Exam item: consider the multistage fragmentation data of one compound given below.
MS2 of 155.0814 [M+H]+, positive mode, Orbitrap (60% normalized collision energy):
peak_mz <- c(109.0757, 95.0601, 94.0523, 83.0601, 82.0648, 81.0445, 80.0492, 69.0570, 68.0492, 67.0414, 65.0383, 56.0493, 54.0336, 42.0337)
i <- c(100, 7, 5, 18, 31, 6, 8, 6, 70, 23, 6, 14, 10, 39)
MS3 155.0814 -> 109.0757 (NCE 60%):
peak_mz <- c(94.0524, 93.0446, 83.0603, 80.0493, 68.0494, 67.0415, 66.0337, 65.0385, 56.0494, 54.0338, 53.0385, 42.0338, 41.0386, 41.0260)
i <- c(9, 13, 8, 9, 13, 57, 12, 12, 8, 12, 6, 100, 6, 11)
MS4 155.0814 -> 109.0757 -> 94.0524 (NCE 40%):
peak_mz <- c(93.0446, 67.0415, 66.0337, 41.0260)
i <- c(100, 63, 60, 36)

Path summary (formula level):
C7H11N2O2+ -(CH2O2)-> C6H9N2+ -(CH3)-> C5H6N2+
1. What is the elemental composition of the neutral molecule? C7H10N2O2
2. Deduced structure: CC(C(=O)O)c1cnn(C)c1
